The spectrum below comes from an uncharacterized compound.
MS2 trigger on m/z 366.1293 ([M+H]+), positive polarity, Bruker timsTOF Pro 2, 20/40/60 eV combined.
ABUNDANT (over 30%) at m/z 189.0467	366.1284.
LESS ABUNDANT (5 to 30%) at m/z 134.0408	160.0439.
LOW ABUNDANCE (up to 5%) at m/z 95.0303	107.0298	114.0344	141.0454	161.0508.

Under [M+H]+, neutral M equals 366.1293 - 1.0073 = 365.1220 Da.
99 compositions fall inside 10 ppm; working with C17H20FN3O3S (+3.0 ppm; RDBE 9).
Formulas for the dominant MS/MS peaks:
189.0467 C10H6FN2O+, loss of C7H15NO2S
161.0508 C9H6FN2+, loss of C8H15NO3S
It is 1-[1-(4-fluorophenyl)-1H-pyrazole-3-carbonyl]-3-(methanesulfonylmethyl)piperidine, C17H20FN3O3S; SMILES string CS(=O)(=O)CC1CCCN(C(=O)c2ccn(-c3ccc(F)cc3)n2)C1.
